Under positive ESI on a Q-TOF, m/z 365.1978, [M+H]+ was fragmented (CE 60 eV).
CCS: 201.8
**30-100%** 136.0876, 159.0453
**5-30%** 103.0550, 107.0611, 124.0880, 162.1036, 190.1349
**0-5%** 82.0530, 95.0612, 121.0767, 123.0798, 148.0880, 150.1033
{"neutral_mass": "364.1899", "precursor_ion": "C21H25N4O2+", "fragments": "190.1349 C11H16N3+, 162.1036 C9H12N3+, 159.0453 C10H7O2+, 150.1033 C8H12N3+, 136.0876 C7H10N3+, 124.0880 C6H10N3+, 107.0611 C6H7N2+, 103.0550 C8H7+", "formula": "C21H24N4O2", "rdbe": "12", "groups": "amide; benzene ring; piperidine; furan; pyrimidine", "smiles": "Cc1ccc2oc(C(=O)NC3CCN(c4cc(C)nc(C)n4)CC3)cc2c1"}
